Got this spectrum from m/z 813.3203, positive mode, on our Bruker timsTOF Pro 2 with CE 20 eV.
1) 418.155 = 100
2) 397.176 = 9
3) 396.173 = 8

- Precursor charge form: [2M+Na]+
- Mass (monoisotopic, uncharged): 395.1645
- Molecular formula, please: C22H22FN3O3
